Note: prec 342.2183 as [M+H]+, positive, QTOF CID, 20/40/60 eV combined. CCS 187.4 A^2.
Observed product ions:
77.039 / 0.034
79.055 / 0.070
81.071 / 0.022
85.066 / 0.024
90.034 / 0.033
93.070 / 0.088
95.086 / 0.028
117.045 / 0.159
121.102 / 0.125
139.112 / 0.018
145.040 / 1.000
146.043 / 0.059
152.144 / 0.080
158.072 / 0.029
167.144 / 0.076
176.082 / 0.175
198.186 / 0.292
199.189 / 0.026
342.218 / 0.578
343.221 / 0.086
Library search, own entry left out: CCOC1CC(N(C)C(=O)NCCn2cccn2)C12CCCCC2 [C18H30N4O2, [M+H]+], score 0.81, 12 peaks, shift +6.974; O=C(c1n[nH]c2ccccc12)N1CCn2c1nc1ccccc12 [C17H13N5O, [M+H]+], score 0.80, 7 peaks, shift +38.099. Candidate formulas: C20H27N3O2 (+2.0 ppm), C15H27F4N3O (+5.9 ppm), C13H24FN9O (+6.6 ppm), C14H32ClN3O4 (+8.5 ppm); 30 CHNOPSFCl formulas within 10 ppm. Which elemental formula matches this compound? C20H27N3O2. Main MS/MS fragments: 198.186 C12H24NO+; 176.082 C9H10N3O+; 145.040 C8H5N2O+; 121.102 C9H13+; 117.045 C7H5N2+. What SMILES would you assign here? C12(CCCCC1)C(OCC)CC2N(C)C(=O)c1c[nH]c2cccnc12.
